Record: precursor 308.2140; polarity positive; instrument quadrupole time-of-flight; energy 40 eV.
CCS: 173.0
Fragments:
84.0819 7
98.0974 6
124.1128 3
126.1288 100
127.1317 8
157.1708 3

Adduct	[M+H]+
Neutral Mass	307.2060
Formula	C17H26FN3O
Groups	tertiary amine; urea; benzene ring; piperidine; aryl fluoride
Smiles	C1CC(N(C)C(=O)NCc2ccccc2F)CCN1CCC
